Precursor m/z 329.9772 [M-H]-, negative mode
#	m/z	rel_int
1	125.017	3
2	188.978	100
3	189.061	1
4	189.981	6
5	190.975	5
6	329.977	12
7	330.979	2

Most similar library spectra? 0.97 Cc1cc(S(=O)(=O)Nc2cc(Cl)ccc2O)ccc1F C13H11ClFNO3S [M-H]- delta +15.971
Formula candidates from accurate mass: C13H11Cl2NO3S (+2.4 ppm), C9H4ClF2N7OS (-3.0 ppm), C11H13Cl2F2NS2 (+3.1 ppm), C10H9Cl2F2NO5 (+5.7 ppm), C10H15Cl2NO3S2 (-7.7 ppm); 88 CHNOPSFCl formulas within 10 ppm
Q: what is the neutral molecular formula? C13H11Cl2NO3S
Assign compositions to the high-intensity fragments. 188.978 C7H6ClO2S-; 125.017 C7H6Cl-
SMILES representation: c1cc(Cl)c(C)c(S(=O)(=O)Nc2cc(Cl)ccc2O)c1
Instrument: Bruker timsTOF Pro 2
Which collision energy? 20 eV
Collision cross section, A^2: 165.2
